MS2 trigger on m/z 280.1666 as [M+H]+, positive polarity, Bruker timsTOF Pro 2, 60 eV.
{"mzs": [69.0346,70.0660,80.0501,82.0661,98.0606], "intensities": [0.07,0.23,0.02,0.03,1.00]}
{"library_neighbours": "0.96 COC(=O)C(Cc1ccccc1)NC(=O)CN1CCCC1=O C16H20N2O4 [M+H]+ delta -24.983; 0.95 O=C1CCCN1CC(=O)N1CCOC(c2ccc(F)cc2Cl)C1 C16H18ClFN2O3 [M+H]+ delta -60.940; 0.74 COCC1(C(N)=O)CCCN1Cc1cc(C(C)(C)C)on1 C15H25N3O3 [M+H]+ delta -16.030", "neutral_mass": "279.1583", "candidate_formulas": "C11H22FN3O4 (-0.4 ppm), C12H26NO4P (-2.2 ppm), C14H21N3O3 (+3.7 ppm), C9H22ClN7O (+6.8 ppm), C9H19F2N7O (-9.3 ppm); 12 CHNOPSFCl formulas within 10 ppm", "formula": "C14H21N3O3", "fragments": "98.0606 C5H8NO+; 70.0660 C4H8N+; 69.0346 C4H5O+", "groups": "amide; lactam; tertiary amine; furan", "name": "N-[2-(dimethylamino)-2-(furan-2-yl)ethyl]-2-(2-oxopyrrolidin-1-yl)acetamide", "smiles": "CN(C)C(CNC(=O)CN1CCCC1=O)c1ccco1"}
